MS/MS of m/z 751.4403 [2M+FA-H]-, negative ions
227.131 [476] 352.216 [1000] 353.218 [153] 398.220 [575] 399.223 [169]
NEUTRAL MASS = 353.2216
FORMULA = C20H27N5O
PRECURSOR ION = C41H55N10O4-
FRAGMENTS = 352.216 C20H26N5O-; 227.131 C13H15N4-
GROUPS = urea; benzene ring
SMILES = C1CCCC(NC(=O)Nc2ccc(-c3nnc4n3CCCCC4)cc2)C1
NAME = 3-cyclohexyl-1-(4-{5H,6H,7H,8H,9H-[1,2,4]triazolo[4,3-a]azepin-3-yl}phenyl)urea
INSTRUMENT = Bruker timsTOF Pro 2
COLLISION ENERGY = stepped 20/40/60 eV
CCS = 282.6
